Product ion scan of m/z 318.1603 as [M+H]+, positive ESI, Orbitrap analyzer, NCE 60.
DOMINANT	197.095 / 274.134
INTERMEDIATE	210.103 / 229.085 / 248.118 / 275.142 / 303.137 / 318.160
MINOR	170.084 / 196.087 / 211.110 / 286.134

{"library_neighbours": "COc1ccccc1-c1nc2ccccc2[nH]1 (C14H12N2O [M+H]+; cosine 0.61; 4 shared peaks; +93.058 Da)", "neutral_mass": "317.1528", "candidate_formulas": "C12H21ClFN7 (-0.2 ppm), C20H19N3O (+0.7 ppm), C10H25F2N5S2 (+3.4 ppm), C10H25FN3O5P (+4.5 ppm), C18H24NO2P (-4.5 ppm); 15 CHNOPSFCl formulas within 5 ppm", "formula": "C20H19N3O", "precursor_ion": "C20H20N3O+", "fragments": "303.137 C19H17N3O+; 274.134 C18H16N3+; 210.103 C13H12N3+; 197.095 C12H11N3+; 170.084 C11H10N2+", "rdbe": "13", "smiles": "COc1ccc(N2C(C)=Nc3ccc(C)c4nc(C)cc2c34)cc1", "name": "3-(4-methoxyphenyl)-2,5,7-trimethyl-3H-pyrido[4,3,2-de]quinazoline"}
